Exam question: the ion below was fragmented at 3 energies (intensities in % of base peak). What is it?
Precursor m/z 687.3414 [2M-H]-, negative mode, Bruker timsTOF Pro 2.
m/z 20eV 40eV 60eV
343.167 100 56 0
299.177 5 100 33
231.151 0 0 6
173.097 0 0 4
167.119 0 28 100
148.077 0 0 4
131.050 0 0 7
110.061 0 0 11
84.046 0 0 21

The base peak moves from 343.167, C19H23N2O4-, at the lowest energy to 167.119, C9H15N2O-, at the highest.
Which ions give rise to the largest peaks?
343.167 C19H23N2O4-; 299.177 C18H23N2O2-; 167.119 C9H15N2O-; 110.061 C6H8NO-; 84.046 C4H6NO-
Provide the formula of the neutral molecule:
C19H24N2O4
Structure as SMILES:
O=C(CCc1ccccc1)N1CCCN(C(=O)C2(C(=O)O)CC2)CC1
